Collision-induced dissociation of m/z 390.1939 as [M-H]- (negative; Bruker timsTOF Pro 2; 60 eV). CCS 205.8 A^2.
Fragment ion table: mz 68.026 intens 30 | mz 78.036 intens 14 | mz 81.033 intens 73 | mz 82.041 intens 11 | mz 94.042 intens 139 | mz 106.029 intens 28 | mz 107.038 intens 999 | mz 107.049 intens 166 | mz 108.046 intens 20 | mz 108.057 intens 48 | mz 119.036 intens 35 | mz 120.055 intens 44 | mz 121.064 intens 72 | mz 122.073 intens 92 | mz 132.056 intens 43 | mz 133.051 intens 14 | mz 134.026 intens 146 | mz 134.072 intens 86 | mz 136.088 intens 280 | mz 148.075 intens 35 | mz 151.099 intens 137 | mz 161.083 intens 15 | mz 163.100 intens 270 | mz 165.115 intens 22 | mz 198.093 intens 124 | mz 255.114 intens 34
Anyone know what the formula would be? C22H25N5O2. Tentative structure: Cc1cccc(Oc2ccc(NC(=O)CN3CCCC(c4nnc[nH]4)C3)cc2)c1. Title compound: N-[4-(3-methylphenoxy)phenyl]-2-[3-(4H-1,2,4-triazol-3-yl)piperidin-1-yl]acetamide.
